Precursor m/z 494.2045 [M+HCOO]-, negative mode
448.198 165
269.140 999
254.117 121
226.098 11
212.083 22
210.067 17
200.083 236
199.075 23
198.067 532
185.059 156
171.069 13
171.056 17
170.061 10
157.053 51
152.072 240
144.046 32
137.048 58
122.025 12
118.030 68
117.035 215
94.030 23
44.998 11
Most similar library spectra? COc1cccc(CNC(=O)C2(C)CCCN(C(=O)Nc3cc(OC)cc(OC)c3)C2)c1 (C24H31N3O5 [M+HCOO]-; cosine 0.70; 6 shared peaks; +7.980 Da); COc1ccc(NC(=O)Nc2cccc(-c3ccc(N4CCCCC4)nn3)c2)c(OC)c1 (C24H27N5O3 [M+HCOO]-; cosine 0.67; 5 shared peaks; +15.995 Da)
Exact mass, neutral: 449.2063
Molecular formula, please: C24H27N5O4
What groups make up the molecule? methoxy; urea; benzene ring; piperazine
Proposed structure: COc1ccc(-c2ccc(N3CCN(C(=O)Nc4cc(OC)cc(OC)c4)CC3)nn2)cc1
MS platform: Orbitrap ID-X, MSn scans merged into one pseudo-MS2
Energy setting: merged NCE 15/20/40/60
